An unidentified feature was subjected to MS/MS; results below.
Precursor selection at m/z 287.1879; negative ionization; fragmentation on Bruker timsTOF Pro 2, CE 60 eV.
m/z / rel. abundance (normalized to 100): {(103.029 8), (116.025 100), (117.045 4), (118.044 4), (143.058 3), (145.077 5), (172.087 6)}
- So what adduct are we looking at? [M-H]-
- Formula: C16H24N4O
- What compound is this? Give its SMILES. CC1CN(C(C)(C)CNc2ccc(C#N)cn2)CC(C)O1
